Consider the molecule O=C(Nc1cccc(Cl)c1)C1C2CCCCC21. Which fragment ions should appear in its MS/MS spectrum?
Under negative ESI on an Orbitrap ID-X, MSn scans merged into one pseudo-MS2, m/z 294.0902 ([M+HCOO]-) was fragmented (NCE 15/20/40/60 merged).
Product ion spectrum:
#1 44.9977(153)
#2 126.0114(406) "C6H5ClN-"
#3 248.0838(1000) "C14H15ClNO-"
